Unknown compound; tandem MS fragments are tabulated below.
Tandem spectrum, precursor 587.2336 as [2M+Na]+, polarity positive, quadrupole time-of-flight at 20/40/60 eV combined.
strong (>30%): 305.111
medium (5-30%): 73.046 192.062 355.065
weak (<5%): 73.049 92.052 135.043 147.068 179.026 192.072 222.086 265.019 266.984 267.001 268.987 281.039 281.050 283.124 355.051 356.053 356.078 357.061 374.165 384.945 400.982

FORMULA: C13H18N2O5
SMILES: Cc1onc(C)c1C(C)C(=O)N1CCOCC1C(=O)O
